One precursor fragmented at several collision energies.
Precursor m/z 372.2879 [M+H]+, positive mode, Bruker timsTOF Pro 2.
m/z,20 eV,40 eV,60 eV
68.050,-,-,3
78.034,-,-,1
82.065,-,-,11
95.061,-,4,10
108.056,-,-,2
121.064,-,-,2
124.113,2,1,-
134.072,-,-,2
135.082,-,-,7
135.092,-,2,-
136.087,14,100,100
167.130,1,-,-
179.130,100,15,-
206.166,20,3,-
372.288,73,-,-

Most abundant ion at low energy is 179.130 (C9H15N4+); at high energy it is 136.087 (C7H10N3+).
FRAGMENTS: 206.166 C12H20N3+; 179.130 C9H15N4+; 136.087 C7H10N3+; 95.061 C5H7N2+; 82.065 C5H8N+
FORMULA: C20H33N7
SMILES: CCN1CCCC(CN(C)Cc2nnc(C3CC3)n2C)C1c1cnn(C)c1
